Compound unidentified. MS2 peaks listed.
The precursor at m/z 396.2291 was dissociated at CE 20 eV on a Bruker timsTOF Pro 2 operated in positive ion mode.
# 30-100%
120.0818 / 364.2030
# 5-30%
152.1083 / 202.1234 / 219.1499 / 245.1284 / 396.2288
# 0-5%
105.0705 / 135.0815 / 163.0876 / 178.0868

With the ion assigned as [M+H]+, the free molecule has mass 396.2291 - 1.0073 = 395.2218.
Even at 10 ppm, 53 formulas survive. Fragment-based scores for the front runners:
C20H30FN3O4 -0.5 ppm, 100%
C16H29N9OS +0.6 ppm, 100%
C23H29N3O3 +2.4 ppm, 100%
C18H30ClN7O +4.5 ppm, 100%
Result: C23H29N3O3 (+2.4 ppm, RDBE 11). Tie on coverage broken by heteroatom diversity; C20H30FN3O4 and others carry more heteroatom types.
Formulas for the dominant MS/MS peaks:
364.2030 C22H26N3O2+, loss of methanol (CH4O)
219.1499 C13H19N2O+, loss of C10H11NO2
202.1234 C13H16NO+, loss of C10H14N2O2
152.1083 C9H14NO+, loss of C14H16N2O2
120.0818 C8H10N+, loss of C15H20N2O3
Suggested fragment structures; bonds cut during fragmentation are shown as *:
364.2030 *Cc1ccccc1CNC(=O)NCc1ccc(C(=O)N2CCCCC2)cc1
219.1499 *NCc1ccc(C(=O)N2CCCCC2)cc1
202.1234 *Cc1ccc(C(=O)N2CCCCC2)cc1
152.1083 *NCc1ccccc1COC
Best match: COCc1ccccc1CNC(=O)NCc1ccc(C(=O)N2CCCCC2)cc1 [C23H29N3O3]
